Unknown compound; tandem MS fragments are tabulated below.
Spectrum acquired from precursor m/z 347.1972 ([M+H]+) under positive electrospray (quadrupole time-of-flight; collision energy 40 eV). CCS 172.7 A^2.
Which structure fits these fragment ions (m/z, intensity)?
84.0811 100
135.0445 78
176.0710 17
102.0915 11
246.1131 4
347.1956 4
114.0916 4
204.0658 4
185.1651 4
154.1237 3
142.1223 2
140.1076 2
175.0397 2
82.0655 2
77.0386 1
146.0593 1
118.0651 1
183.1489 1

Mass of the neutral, [M+H]+ basis: 347.1972 - 1.0073 = 346.1899 Da
Candidates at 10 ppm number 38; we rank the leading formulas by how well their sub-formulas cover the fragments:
C19H26N2O4 +1.9 ppm, 99%
C15H22N8O2 +9.7 ppm, 96%
C12H26N8O2S -0.1 ppm, 92%
C13H27N6O3P +4.9 ppm, 90%
C12H23FN8O3 +6.4 ppm, 90%
The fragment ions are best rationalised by C19H26N2O4 (delta +1.9 ppm, RDBE 8).
Given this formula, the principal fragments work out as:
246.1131 C14H16NO3+, loss of C5H11NO
204.0658 C11H10NO3+, loss of C8H17NO
176.0710 C10H10NO2+, loss of C9H17NO2
135.0445 C8H7O2+, loss of C11H20N2O2; methylenedioxybenzyl or methoxybenzoyl
114.0916 C6H12NO+, loss of C13H15NO3
102.0915 C5H12NO+, loss of C14H15NO3
84.0811 C5H10N+, loss of C14H17NO4; tetrahydropyridinium (piperidine type)
Cleavage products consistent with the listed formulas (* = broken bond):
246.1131 *C1CCN(C(=O)Cc2ccc3c(c2)OCO3)CC1
135.0445 *Cc1ccc2c(c1)OCO2
114.0916 *C(*)N1CCOC(C)C1
102.0915 *N1CCOC(C)C1
Candidate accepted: CC1CN(C2CCN(C(=O)Cc3ccc4c(c3)OCO4)CC2)CCO1, C19H26N2O4.
